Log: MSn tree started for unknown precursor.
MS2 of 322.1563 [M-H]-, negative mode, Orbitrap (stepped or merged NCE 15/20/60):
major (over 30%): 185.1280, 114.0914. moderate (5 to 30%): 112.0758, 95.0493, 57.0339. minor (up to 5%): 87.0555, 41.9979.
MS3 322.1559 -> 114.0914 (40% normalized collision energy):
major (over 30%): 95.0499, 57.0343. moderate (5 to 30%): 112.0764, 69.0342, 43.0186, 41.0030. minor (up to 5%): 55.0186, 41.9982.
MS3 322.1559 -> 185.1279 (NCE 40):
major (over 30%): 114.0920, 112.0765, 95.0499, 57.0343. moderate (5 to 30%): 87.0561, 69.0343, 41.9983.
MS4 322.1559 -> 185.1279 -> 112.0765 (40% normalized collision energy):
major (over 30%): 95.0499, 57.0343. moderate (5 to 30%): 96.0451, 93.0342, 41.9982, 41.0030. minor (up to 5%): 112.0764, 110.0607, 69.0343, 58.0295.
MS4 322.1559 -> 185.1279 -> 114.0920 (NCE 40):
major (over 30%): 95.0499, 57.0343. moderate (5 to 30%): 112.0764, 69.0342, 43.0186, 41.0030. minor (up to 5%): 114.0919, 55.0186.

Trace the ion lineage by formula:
C16H21FN3O3- -(C10H9FN2O2)-> C6H12NO-
Formula: C16H22FN3O3
Smiles: CCNC(=O)NC1CCCC(OC(=O)Nc2ccc(F)cc2)C1
